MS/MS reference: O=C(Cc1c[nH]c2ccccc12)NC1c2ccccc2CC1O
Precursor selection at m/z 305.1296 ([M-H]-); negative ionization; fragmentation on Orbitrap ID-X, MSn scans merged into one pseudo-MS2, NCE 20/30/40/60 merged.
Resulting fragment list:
41.9982(16),44.0140(21),116.0502(6),118.0658(3),128.0505(20),130.0661(31),146.0610(79),148.0764(24),156.0450(27),157.0531(4),158.0608(24),173.0714(2),260.1072(7),277.1342(16),287.1184(13),305.1287(100)
